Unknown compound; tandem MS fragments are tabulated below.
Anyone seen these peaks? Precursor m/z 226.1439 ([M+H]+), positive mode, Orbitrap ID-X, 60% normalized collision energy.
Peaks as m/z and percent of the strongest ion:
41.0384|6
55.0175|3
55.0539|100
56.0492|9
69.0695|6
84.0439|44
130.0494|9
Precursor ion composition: C12H20NO3+
MS2 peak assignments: 130.0494 C5H8NO3+, 84.0439 C4H6NO+, 55.0539 C4H7+
Formula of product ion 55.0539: C4H7+
Neutral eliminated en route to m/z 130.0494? C7H12
Which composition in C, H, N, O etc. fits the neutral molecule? C12H19NO3
How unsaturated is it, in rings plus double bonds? 4
Compound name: 1-cycloheptyl-5-oxopyrrolidine-3-carboxylic acid
Give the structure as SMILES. O=C(O)C1CC(=O)N(C2CCCCCC2)C1
